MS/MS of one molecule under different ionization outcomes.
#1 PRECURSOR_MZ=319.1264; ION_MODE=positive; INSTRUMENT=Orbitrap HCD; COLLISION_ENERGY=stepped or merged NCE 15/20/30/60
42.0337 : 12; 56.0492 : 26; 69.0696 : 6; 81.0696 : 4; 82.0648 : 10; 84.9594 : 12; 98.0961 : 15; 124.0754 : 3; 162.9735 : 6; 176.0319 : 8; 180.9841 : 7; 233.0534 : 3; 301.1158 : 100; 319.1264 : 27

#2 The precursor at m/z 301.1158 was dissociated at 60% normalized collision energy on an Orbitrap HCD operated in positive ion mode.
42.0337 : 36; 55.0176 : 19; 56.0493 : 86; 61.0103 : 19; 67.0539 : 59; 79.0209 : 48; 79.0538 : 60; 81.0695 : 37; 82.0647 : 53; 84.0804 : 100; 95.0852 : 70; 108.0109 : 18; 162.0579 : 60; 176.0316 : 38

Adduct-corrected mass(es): 318.1191 from 319.1264 as [M+H]+; 318.1191 from 301.1158 as [M+H-H2O]+.
formula	C14H17F3N2O3
fragments	from the [M+H]+ precursor, 301.1158 C14H16F3N2O2+; 98.0961 C6H12N+; 82.0648 C5H8N+; 56.0492 C3H6N+; 42.0337 C2H4N+
smiles	CC1(O)CCN(C(=O)Nc2ccc(OC(F)(F)F)cc2)CC1
